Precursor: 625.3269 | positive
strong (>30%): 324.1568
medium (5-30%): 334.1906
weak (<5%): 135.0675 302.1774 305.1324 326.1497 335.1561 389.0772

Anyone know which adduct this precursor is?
[2M+Na]+
Elemental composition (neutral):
C18H23NO3
Assigned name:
1-(1-benzylcyclobutanecarbonyl)-3-methylpyrrolidine-3-carboxylic acid
Identify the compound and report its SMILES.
CC1(C(=O)O)CCN(C(=O)C2(Cc3ccccc3)CCC2)C1
MS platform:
Bruker timsTOF Pro 2
CE:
20/40/60 eV combined
CCS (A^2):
236.2
